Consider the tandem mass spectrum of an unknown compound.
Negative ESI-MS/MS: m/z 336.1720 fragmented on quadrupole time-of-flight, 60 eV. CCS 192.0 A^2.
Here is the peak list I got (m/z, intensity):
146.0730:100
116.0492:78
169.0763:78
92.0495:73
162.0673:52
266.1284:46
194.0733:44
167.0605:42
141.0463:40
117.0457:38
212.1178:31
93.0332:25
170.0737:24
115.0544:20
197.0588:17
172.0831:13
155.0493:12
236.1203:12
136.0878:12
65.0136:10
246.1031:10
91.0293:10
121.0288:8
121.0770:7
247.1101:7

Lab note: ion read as [M-H]-, so M = 336.1720 + 1.0073 = 337.1793 Da.
Mass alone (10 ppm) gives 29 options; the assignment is C20H23N3O2, error +0.7 ppm, RDBE 11.
Diagnostic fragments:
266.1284 C16H16N3O-, loss of C4H6O
194.0733 C12H8N3-, loss of C8H14O2
169.0763 C11H9N2-, loss of C9H13NO2
167.0605 C11H7N2-, loss of C9H15NO2
162.0673 C8H8N3O-, loss of C12H14O
146.0730 C8H8N3-, loss of C12H14O2
141.0463 C9H5N2-, loss of C11H17NO2
117.0457 C7H5N2-, loss of C13H17NO2
92.0495 C6H6N-, loss of C14H16N2O2
Observed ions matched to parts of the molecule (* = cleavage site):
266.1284 *CC(*)C(=O)Nc1cc(CC2CC2)nn1-c1ccccc1
162.0673 *C(=O)Nc1cc(CC2CC2)nn1*
141.0463 *c1cc(*)n(-c2ccccc2)n1
117.0457 *c1cc(CC2CC2)nn1*
Spectrum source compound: O=C(Nc1cc(CC2CC2)nn1-c1ccccc1)C1CC12CCOC2, C20H23N3O2.
